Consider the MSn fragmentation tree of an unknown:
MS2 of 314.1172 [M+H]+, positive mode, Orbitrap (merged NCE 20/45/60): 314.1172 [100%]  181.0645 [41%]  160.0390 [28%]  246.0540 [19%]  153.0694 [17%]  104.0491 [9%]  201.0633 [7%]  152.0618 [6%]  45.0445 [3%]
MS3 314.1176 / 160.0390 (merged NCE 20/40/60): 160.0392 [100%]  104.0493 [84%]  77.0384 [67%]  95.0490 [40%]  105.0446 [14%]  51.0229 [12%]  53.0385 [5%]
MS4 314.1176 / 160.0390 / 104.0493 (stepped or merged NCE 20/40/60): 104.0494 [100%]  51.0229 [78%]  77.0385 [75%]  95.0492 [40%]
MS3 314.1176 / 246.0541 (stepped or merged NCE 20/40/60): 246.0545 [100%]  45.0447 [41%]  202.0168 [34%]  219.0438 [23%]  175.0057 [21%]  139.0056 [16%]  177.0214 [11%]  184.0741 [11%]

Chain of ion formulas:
C21H16NO2+, minus C12H10 gives C9H6NO2+, minus C2O2 gives C7H6N+
FORMULA: C21H15NO2
SMILES: Cc1ccc2nc(-c3ccc(-c4ccccc4)cc3)oc(=O)c2c1
